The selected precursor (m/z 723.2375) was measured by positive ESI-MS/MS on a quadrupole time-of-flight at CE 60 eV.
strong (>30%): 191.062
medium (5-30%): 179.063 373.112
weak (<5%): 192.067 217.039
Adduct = [2M+Na]+
Formula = C16H22N4OS2
Precursor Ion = C32H44N8NaO2S4+
Groups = urea, thiazole
Smiles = CC(C)(C)c1cnc(NC(=O)NC2(c3nccs3)CCCC2)s1
Name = 3-(5-tert-butyl-1,3-thiazol-2-yl)-1-[1-(1,3-thiazol-2-yl)cyclopentyl]urea
